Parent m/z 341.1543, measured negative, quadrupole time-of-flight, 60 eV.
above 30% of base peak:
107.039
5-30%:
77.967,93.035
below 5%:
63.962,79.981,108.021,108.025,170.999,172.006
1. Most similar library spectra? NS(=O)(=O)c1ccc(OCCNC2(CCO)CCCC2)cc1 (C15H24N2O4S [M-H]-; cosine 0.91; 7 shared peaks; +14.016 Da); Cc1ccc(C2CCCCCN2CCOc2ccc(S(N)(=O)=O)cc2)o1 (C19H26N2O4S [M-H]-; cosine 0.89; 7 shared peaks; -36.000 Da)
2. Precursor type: [M-H]-
3. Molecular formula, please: C16H26N2O4S
4. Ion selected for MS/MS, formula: C16H25N2O4S-
5. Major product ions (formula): 170.999 C6H5NO3S-; 93.035 C6H5O-; 77.967 NO2S-
6. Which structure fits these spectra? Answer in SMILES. O(CCN1CCC(CO)(CCC)C1)c1ccc(S(N)(=O)=O)cc1
